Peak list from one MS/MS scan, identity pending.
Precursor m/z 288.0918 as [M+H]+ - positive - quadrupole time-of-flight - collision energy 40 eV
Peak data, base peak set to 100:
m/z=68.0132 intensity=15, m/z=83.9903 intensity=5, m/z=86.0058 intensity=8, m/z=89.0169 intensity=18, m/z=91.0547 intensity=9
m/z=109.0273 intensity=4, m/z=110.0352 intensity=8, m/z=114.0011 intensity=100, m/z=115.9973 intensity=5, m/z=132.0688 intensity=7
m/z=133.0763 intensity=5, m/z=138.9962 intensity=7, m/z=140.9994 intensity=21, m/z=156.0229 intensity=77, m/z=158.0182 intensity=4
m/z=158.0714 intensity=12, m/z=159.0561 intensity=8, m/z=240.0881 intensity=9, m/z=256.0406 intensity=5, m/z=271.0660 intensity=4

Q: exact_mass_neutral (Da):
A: 287.0841
Q: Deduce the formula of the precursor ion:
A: C13H14N5OS+
Q: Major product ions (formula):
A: 256.0406 C12H8N4OS+, 240.0881 C12H10N5O+, 159.0561 C9H7N2O+, 132.0688 C8H8N2+, 91.0547 C7H7+
Q: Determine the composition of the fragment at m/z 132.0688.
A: C8H8N2+
Q: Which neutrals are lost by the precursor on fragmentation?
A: CH4S (methanethiol) to 240.0881
Q: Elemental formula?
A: C13H13N5OS
Q: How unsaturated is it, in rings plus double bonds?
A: 10
Q: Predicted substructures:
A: aniline nitrogen; thioether; benzene ring; pyrazole
Q: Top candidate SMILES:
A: CSc1n[nH]c(N)c1-c1nc(-c2ccc(C)cc2)no1
